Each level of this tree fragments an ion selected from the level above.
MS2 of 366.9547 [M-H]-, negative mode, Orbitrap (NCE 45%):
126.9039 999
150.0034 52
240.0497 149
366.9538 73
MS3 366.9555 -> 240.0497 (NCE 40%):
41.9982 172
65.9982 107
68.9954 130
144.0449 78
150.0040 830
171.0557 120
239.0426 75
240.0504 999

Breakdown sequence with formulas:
C11H7F3IN2O- -(I)-> C11H7F3N2O-
Question: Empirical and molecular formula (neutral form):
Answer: C11H8F3IN2O
Question: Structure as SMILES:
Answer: Cc1cc(I)ccc1-n1[nH]c(C(F)(F)F)cc1=O
Question: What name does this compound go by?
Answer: 1-(4-iodo-2-methylphenyl)-3-(trifluoromethyl)-1H-pyrazol-5-ol
